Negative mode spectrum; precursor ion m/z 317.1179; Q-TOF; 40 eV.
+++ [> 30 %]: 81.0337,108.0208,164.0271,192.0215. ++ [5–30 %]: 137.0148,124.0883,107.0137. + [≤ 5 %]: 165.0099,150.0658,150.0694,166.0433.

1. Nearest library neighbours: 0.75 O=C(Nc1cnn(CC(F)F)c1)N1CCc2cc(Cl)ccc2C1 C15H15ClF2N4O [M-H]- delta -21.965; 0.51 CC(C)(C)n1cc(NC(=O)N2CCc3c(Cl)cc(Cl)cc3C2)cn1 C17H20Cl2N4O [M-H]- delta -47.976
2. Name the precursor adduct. [M-H]-
3. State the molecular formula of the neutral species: C16H19ClN4O
4. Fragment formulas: 192.0215 C10H7ClNO-, 164.0271 C9H7ClN-, 124.0883 C6H10N3-, 108.0208 C4H2N3O-
5. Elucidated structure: CC(C)n1cc(NC(=O)N2CCc3ccc(Cl)cc3C2)cn1
6. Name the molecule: 7-chloro-N-[1-(propan-2-yl)-1H-pyrazol-4-yl]-1,2,3,4-tetrahydroisoquinoline-2-carboxamide
